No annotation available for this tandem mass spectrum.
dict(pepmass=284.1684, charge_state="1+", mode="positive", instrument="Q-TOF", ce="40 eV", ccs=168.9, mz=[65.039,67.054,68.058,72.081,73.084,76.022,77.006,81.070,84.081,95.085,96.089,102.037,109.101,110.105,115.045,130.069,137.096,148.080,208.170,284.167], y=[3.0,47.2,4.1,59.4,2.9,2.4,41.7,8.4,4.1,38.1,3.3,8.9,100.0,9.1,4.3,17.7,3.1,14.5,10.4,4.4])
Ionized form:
[M+H]+
Give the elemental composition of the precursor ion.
C15H26NO2S+
Peak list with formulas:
109.101 C8H13+, 72.081 C4H10N+, 67.054 C5H7+
Determine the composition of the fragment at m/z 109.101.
C8H13+
Which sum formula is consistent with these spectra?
C15H25NO2S
Which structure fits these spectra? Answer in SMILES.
CC1(C)CN(C(=O)CC2CC3CCC2C3)CCS1=O
